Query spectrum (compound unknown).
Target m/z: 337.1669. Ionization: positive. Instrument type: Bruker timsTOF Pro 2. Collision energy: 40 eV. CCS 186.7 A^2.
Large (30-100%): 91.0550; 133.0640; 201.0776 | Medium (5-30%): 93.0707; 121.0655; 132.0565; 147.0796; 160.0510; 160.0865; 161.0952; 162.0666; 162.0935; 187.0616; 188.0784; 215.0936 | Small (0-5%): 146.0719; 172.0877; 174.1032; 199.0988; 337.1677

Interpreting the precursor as [M+H]+ gives M = 337.1669 - 1.0073, i.e. 336.1596 Da.
Formula: C19H20N4O2, +3.0 ppm, RDBE 12 (one of 41 candidates at 10 ppm).
Here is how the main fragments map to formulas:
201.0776 C10H9N4O+, loss of C9H12O
161.0952 C11H13O+, loss of C8H8N4O
160.0510 C8H6N3O+, loss of C11H15NO
147.0796 C10H11O+, loss of C9H10N4O
133.0640 C9H9O+, loss of C10H12N4O
121.0655 C8H9O+, loss of C11H12N4O
91.0550 C7H7+, loss of C12H14N4O2; benzyl/tropylium
Substructure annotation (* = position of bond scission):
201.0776 *N(C(=O)c1cnc2c(c1)ncn2*)C1CC1
160.0510 *C(=O)c1cnc2c(c1)ncn2C
121.0655 *Cc1ccccc1OC
91.0550 *Cc1ccccc1*
The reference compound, COc1ccccc1CN(C(=O)c1cnc2c(c1)ncn2C)C1CC1, has the formula C19H20N4O2.
